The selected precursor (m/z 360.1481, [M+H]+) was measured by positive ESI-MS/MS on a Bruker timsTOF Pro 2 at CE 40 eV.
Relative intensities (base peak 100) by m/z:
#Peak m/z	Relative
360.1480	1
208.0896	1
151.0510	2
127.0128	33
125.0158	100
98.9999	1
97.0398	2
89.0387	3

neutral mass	359.1401
formula	C19H22ClN3O2
rdbe	10
smiles	CCn1nc(C(=O)N(Cc2ccccc2Cl)C2CCCC2)ccc1=O
